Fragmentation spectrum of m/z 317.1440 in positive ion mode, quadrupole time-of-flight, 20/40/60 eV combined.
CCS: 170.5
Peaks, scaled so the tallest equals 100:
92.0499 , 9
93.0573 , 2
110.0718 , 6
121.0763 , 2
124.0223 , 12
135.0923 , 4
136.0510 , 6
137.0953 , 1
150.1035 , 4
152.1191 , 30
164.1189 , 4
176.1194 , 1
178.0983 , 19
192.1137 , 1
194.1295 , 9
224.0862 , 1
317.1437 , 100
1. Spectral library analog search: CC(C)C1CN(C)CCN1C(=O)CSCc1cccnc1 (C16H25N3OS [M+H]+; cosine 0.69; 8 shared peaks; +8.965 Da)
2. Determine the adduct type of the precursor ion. [M+H]+
3. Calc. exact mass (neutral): 316.1358
4. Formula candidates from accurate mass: C12H23ClF2N2O3 (+0.6 ppm), C16H20N4OS (+3.0 ppm), C9H21FN4O7 (-8.6 ppm); 42 CHNOPSFCl formulas within 10 ppm
5. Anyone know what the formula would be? C16H20N4OS
6. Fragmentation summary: 194.1295 C10H16N3O+; 178.0983 C9H12N3O+; 164.1189 C9H14N3+; 152.1191 C8H14N3+; 136.0510 C6H6N3O+; 124.0223 C6H6NS+; 110.0718 C5H8N3+; 92.0499 C6H6N+
7. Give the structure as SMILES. Cn1nc2c(c1NC(=O)CSCc1cccnc1)CCCC2
8. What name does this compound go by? N-(2-methyl-4,5,6,7-tetrahydro-2H-indazol-3-yl)-2-{[(pyridin-3-yl)methyl]sulfanyl}acetamide
